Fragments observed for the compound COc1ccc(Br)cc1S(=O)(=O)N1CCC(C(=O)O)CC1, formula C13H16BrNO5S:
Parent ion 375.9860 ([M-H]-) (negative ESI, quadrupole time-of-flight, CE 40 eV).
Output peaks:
peak_mz	relative abundance [%]	annotation
78.9186	100	Br-
154.9489	11	C6H4Br-
184.9615	22	C7H6BrO-
185.9312	24
218.9128	17	C6H4BrO2S-
248.9223	12	C7H6BrO3S-
263.9348	25	C7H7BrNO3S-
343.9642	10	C12H11BrNO4S-
